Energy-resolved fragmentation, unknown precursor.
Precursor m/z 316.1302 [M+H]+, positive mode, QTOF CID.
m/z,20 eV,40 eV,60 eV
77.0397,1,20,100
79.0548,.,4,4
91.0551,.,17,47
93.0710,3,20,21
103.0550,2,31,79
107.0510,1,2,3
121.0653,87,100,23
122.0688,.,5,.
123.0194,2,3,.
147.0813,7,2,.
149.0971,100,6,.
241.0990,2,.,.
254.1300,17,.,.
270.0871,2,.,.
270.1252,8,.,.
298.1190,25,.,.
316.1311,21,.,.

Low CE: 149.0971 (C10H13O+) most intense. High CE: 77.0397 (C6H5+) most intense.
FRAGMENTS	298.1190 C16H16N3O3+; 254.1300 C15H16N3O+; 149.0971 C10H13O+; 121.0653 C8H9O+; 103.0550 C8H7+; 93.0710 C7H9+; 91.0551 C7H7+; 77.0397 C6H5+
FORMULA	C16H17N3O4
SMILES	CCOc1cccc(CCNC(=O)c2cnc(C(=O)O)cn2)c1
